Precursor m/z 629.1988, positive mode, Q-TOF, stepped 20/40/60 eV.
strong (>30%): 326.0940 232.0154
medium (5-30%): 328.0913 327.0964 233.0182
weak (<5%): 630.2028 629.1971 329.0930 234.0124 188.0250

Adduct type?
[2M+Na]+
What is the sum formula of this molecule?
C15H17N3O2S
Which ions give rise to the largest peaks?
232.0154 C8H7N3NaO2S+
Which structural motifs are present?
ester, pyrazole, thiazole
Structure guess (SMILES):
C(=O)(OC1CC2CCC1C2)c1csc(-c2cnn(C)c2)n1
